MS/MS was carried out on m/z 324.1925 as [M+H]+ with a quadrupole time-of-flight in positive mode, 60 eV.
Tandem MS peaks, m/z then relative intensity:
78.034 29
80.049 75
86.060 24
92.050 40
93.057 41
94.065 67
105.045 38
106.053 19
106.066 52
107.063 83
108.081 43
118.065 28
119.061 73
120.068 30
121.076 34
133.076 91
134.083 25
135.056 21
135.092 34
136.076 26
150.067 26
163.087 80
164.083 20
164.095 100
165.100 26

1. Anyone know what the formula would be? C16H25N3O4
2. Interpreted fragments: 164.095 C9H12N2O+; 163.087 C9H11N2O+; 133.076 C8H9N2+; 107.063 C6H7N2+; 80.049 C5H6N+
3. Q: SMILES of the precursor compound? N1(c2cncc(C(=O)NC(CCOC)COC)c2)CCOCC1
